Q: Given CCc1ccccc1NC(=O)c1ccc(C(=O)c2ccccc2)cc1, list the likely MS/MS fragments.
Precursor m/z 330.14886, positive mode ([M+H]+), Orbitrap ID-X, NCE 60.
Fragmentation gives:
mz:95.04878 ab:5
mz:105.03312 ab:19
mz:120.08032 ab:4
mz:130.06464 ab:3
mz:152.06164 ab:36
mz:153.06950 ab:96
mz:169.06459 ab:3
mz:181.06453 ab:35
mz:209.05957 ab:100
